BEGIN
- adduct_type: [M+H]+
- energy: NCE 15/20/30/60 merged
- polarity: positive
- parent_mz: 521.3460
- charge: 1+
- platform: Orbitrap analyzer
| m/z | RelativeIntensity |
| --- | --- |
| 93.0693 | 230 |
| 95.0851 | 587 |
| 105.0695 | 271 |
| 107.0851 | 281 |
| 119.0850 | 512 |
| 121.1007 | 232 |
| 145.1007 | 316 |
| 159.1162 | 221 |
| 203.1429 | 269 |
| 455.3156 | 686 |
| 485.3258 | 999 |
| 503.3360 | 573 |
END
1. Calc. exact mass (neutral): 520.3400
2. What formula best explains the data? C30H48O7
3. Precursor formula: C30H49O7+
4. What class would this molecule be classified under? Lipids and lipid-like molecules / Prenol lipids
5. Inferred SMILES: CC1(C)CCC2(C(=O)O)C(O)CC3(C)C(=CCC4C5(C)CC(O)C(O)C(CO)(CO)C5CCC43C)C2C1
6. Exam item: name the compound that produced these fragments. Platicodigenin
7. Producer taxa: Platycodon grandiflorus
